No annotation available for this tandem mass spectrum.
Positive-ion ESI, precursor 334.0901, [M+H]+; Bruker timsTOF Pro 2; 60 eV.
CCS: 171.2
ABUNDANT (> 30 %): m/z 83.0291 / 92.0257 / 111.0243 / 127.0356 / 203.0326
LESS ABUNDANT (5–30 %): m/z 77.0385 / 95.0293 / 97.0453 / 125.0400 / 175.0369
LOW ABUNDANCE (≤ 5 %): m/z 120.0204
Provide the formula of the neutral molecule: C14H14F3NO5. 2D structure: O=C(O)C1CN(C(=O)c2ccc(OCC(F)(F)F)cc2)CCO1.
